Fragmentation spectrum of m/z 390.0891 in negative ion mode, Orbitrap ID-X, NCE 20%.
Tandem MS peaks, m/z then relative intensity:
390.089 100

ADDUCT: [M-H]-
NEUTRAL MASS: 391.0967
FORMULA: C18H19Cl2N5O
